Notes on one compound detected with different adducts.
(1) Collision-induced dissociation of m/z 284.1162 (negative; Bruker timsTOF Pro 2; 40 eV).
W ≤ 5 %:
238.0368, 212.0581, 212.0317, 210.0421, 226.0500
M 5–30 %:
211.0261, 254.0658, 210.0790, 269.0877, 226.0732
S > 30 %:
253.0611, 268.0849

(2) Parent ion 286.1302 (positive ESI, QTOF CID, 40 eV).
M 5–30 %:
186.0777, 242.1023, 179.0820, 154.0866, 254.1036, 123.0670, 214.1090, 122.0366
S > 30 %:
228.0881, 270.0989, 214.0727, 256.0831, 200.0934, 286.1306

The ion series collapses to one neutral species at 285.1235 from 284.1162 as [M-H]-, 285.1229 from 286.1302 as [M+H]+.
formula: C14H15N5O2
fragments: from the [M-H]- precursor, 268.0849 C13H10N5O2-, 253.0611 C12H7N5O2-, 226.0732 C11H8N5O-, 210.0790 C11H8N5-
smiles: COc1cc(Nc2ncnc3c2cnn3C)cc(OC)c1
